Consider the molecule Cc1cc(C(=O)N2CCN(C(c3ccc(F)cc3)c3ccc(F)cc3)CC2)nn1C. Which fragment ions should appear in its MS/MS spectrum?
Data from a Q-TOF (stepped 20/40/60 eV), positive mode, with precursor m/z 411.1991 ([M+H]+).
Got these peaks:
strong (>30%): 183.0611 203.0673
medium (5-30%): 201.0515
CCS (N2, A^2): 205.4
